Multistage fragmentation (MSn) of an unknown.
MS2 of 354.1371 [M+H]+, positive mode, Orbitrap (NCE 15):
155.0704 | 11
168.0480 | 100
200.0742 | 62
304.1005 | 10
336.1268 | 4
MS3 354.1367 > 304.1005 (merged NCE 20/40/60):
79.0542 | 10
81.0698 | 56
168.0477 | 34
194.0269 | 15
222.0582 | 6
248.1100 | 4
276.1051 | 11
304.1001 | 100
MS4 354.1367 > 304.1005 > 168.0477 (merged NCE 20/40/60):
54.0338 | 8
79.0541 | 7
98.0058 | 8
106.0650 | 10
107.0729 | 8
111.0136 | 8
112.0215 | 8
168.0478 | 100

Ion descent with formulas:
C17H24NO5S+ -(CH6O2)-> C16H18NO3S+ -(C8H8O2)-> C8H10NOS+
What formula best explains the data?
C17H23NO5S
SMILES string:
N(C(=O)C1CCCCC1C(=O)O)c1sc(CCC)cc1C(=O)OC
Compound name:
2-({[3-(methoxycarbonyl)-5-propylthien-2-yl]amino}carbonyl)cyclohexanecarboxylic acid
